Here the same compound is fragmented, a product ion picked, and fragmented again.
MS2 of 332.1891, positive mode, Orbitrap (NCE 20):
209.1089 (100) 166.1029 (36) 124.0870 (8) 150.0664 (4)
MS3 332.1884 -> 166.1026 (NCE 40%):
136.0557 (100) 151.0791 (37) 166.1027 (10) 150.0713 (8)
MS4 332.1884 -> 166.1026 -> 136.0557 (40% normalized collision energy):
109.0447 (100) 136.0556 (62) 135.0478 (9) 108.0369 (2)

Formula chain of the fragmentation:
C17H23FN5O+ -(C7H10N4O)-> C10H13FN+ -(C2H6)-> C8H7FN+
Question: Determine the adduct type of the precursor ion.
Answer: [M+H]+
Question: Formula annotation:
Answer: C17H22FN5O
Question: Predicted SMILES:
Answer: Cc1nccc(CNC(=O)NC(C)c2cc(F)ccc2N(C)C)n1
Question: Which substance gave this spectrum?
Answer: 1-{1-[2-(dimethylamino)-5-fluorophenyl]ethyl}-3-[(2-methylpyrimidin-4-yl)methyl]urea
